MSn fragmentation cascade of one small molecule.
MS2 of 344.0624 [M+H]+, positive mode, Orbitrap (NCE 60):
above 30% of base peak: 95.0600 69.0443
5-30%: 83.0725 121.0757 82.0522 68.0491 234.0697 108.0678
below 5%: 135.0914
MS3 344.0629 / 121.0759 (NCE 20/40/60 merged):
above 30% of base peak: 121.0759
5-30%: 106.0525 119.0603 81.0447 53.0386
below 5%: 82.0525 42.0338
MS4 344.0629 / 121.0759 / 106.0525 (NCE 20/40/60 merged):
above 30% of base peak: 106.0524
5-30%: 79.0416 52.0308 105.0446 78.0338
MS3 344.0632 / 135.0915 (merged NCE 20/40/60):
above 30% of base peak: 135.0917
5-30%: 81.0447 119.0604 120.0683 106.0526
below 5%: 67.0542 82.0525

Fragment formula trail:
C14H16ClFN3O2S+, minus C7H7ClFNO2S gives C7H9N2+, minus CH3 gives C6H6N2+
C14H16ClFN3O2S+, minus C6H5ClFNO2S gives C8H11N2+
Which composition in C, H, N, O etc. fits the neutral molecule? C14H15ClFN3O2S. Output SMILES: c1c[nH]c(C2CCCN(S(=O)(=O)c3cc(Cl)ccc3F)C2)n1.
